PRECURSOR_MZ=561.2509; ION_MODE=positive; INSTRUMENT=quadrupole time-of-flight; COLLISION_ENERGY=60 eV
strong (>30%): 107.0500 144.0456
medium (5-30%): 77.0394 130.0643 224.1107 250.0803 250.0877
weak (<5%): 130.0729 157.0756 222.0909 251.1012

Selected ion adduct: [2M+H]+. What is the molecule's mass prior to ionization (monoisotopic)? 280.1212. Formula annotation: C17H16N2O2. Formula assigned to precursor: C34H33N4O4+. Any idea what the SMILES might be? CN(Cc1cccc(O)c1)C(=O)c1cccc2[nH]ccc12.
